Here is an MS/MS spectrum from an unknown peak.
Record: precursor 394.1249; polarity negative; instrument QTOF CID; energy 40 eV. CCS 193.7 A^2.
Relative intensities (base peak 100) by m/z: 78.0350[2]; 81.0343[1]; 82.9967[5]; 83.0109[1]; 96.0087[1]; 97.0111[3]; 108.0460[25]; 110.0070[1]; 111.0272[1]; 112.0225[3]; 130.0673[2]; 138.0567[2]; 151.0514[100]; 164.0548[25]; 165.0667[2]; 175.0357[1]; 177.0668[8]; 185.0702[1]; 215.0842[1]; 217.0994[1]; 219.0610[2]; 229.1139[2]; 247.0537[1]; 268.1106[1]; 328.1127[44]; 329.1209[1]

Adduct [M+HCOO]- -> M = 394.1249 - 44.9982 = 349.1267 Da
Candidates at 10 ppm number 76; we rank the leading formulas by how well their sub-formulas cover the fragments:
C10H20FN9S2 0.0 ppm, 100%
C15H14F3N7 +1.2 ppm, 100%
C17H20FN3O2S +1.9 ppm, 100%
C17H20FN3O2S and C15H14F3N7 explain the fragments about equally well. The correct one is C17H20FN3O2S (+1.9 ppm, RDBE 9).
Reading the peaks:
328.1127 C17H18N3O2S-, loss of CH3FO2
177.0668 C9H9N2O2-, loss of C9H12FNO2S
151.0514 C7H7N2O2-, loss of C11H14FNO2S
108.0460 C6H6NO-, loss of C12H15FN2O3S
Fragment-to-structure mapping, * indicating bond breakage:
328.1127 *C1CC(CNC(=O)c2ccc(=O)n(C)c2)N(Cc2cccs2)C1
177.0668 *C(*)CNC(=O)c1ccc(=O)n(C)c1
151.0514 *NC(=O)c1ccc(=O)n(C)c1
108.0460 *c1ccc(=O)n(C)c1
The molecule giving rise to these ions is Cn1cc(C(=O)NCC2CC(F)CN2Cc2cccs2)ccc1=O (C17H20FN3O2S).
